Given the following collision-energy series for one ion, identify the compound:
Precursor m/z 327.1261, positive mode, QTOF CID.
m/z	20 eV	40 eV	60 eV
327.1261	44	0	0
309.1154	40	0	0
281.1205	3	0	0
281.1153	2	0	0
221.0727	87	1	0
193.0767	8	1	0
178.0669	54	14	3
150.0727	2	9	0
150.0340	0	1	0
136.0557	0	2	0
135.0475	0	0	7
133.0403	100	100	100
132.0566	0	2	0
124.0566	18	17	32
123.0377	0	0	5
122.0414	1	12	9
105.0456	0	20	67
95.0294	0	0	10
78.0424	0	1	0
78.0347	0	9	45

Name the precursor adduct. [M+H]+. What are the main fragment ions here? 309.1154 C17H14FN4O+, 221.0727 C11H10FN2O2+, 178.0669 C10H9FNO+, 124.0566 C7H7FN+, 122.0414 C7H5FN+, 95.0294 C6H4F+. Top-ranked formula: C17H15FN4O2. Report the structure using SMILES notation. Cn1cc(C#N)cc1C(=O)NC1CCN(c2ccccc2F)C1=O.
